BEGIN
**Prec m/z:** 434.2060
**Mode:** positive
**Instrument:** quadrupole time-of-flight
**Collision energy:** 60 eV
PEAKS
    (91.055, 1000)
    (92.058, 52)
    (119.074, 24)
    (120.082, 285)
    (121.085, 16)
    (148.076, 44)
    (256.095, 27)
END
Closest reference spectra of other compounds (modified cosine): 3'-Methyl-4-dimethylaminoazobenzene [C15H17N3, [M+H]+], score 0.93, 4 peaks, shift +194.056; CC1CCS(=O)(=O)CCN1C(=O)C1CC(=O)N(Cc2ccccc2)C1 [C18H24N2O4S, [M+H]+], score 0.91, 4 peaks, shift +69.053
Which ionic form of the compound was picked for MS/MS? [M+H]+
Formulas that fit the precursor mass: C20H36ClN3OS2 (-0.3 ppm), C23H26F3N3O2 (+2.3 ppm), C16H23F4N9O (+5.9 ppm), C17H38Cl2N3O3P (-9.4 ppm); 130 CHNOPSFCl formulas within 10 ppm
Assigned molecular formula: C23H26F3N3O2
What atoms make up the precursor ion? C23H27F3N3O2+
DBE: 11
Can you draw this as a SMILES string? CNC(=O)c1ccc(CN(C)C(=O)C2CN(Cc3ccccc3)CC2C(F)(F)F)cc1
Name: 1-benzyl-N-methyl-N-{[4-(methylcarbamoyl)phenyl]methyl}-4-(trifluoromethyl)pyrrolidine-3-carboxamide
